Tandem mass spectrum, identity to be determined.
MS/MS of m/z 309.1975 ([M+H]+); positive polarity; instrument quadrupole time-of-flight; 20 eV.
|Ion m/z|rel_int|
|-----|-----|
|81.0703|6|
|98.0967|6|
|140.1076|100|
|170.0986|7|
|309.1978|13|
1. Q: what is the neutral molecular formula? C17H25FN2O2
2. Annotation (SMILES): C1(NC(C)=O)CCC(NC(C)COc2ccc(F)cc2)CC1
